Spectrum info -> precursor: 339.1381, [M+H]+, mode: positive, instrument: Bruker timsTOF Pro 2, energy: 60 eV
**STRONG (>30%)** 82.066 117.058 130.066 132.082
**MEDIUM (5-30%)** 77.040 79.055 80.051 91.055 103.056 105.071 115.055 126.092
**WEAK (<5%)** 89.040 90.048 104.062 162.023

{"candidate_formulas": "C15H20FN4O2P (+0.1 ppm), C10H21F3N2O7 (+2.2 ppm), C16H22N2O4S (+2.4 ppm), C15H25F2O2PS (+8.1 ppm), C9H14F4N10 (-9.1 ppm); 68 CHNOPSFCl formulas within 10 ppm", "formula": "C16H22N2O4S", "fragments": "132.082 C9H10N+, 130.066 C9H8N+, 117.058 C8H7N+, 105.071 C8H9+, 82.066 C5H8N+", "smiles": "O=C(O)CCC1CCN(S(=O)(=O)N2CCc3ccccc3C2)C1"}
